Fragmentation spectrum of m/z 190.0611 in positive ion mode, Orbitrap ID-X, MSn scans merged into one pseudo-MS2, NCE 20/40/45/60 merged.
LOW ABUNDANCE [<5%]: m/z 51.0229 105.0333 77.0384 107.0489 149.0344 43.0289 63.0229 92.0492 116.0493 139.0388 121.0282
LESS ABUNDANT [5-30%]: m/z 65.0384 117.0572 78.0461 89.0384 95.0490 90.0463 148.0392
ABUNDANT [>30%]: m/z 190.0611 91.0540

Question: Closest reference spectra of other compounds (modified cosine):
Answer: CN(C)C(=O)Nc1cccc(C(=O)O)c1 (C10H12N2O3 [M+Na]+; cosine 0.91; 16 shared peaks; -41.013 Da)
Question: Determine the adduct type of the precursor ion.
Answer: [M+H]+
Question: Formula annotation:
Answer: C9H7N3O2
Question: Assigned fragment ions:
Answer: 95.0490 C6H7O+; 89.0384 C7H5+; 78.0461 C6H6+
Question: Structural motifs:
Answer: carboxylic acid; benzene ring
Question: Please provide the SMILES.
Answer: O=C(O)c1ccc(-n2ccnn2)cc1
